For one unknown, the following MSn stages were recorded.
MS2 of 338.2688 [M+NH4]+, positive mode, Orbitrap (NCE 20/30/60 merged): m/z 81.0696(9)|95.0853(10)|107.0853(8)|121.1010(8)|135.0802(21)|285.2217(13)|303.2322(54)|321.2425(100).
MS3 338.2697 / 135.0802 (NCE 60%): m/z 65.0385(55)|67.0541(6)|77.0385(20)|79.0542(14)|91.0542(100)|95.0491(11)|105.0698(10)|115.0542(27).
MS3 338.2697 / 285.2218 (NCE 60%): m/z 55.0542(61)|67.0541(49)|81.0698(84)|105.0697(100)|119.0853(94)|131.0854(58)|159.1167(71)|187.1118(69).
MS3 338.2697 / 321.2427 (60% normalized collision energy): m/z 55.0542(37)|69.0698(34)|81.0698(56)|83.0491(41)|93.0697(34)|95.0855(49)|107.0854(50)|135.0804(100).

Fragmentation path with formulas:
C20H36NO3+, minus C11H25NO2 gives C9H11O+
C20H36NO3+, minus H7NO2 gives C20H29O+
C20H36NO3+, minus H3N gives C20H33O3+
formula	C20H32O3
class	Diterpenoids
name	DITERPENE DERIV 329
smiles	CC1=CC(=O)CC2C1(C)CCC(C)C2(C)CCC(C)CC(=O)O
main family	Asteraceae
